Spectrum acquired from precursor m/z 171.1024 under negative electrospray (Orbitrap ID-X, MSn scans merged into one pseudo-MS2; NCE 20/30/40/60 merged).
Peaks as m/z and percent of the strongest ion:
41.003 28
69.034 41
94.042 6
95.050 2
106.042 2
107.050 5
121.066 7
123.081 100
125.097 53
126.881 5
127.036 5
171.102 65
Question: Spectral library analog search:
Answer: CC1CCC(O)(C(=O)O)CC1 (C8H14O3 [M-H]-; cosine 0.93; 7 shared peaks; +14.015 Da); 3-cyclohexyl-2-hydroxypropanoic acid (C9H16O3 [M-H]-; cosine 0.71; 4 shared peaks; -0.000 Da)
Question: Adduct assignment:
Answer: [M-H]-
Question: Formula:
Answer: C9H16O3
Question: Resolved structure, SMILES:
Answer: CCC1CCC(O)(C(=O)O)CC1
